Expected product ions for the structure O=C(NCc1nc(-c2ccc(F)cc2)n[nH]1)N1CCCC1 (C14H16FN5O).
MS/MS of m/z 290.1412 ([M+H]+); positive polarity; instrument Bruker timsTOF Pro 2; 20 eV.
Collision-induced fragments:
72.081 -> 232 C4H10N+, 98.061 -> 215 C5H8NO+, 176.062 -> 161 C9H7FN3+, 219.068 -> 1000 C10H8FN4O+, 290.141 -> 203 C14H17FN5O+
Ion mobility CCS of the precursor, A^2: 168.4
